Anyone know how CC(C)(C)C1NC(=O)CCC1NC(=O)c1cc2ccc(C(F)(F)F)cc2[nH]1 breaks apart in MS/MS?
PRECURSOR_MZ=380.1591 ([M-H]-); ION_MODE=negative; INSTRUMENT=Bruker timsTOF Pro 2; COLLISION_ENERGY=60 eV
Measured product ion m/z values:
124.019[6] = C9H2N-
144.026[40] = C9H3FN-
164.032[30]
183.031[6] = C9H4F3N-
184.038[100] = C9H5F3N-
Collision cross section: 194.2
